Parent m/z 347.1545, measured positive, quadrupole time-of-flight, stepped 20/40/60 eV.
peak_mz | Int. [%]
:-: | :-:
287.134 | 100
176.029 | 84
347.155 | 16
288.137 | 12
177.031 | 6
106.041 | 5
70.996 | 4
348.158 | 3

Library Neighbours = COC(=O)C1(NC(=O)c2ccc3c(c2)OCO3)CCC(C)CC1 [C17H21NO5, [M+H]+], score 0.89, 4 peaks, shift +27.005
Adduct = [M+H]+
Formula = C17H22N4O2S
Precursor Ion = C17H23N4O2S+
Smiles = COC(=O)C1(NCc2csc(-c3ncccn3)n2)CCC(C)CC1
